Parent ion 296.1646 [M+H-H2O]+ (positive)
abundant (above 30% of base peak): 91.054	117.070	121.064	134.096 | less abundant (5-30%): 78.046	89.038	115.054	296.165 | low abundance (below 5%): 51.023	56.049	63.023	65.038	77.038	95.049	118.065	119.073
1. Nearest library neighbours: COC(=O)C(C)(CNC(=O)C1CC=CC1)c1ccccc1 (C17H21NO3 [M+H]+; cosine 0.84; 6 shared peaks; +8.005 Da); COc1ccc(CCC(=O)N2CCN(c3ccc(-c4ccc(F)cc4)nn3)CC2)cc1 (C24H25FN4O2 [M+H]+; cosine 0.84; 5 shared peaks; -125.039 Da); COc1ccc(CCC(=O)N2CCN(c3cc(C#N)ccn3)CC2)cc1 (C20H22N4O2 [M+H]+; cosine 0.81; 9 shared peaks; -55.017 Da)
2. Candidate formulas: C19H23NO3 (+0.3 ppm), C9H21F2N7O3 (+1.6 ppm), C13H29Cl2N3O (-2.8 ppm); 14 CHNOPSFCl formulas within 5 ppm
3. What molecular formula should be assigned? C19H23NO3
4. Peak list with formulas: 134.096 C9H12N+, 121.064 C8H9O+, 91.054 C7H7+
5. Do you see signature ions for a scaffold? 121.064 = methoxybenzyl; 91.054 = benzyl/tropylium
6. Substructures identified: amide; alcohol; methoxy; benzene ring
7. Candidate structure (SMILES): C(Cc1ccc(OC)cc1)C(=O)NCC(C)(O)c1ccccc1
8. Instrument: Orbitrap ID-X, MSn scans merged into one pseudo-MS2
9. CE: stepped or merged NCE 20/30/40/60
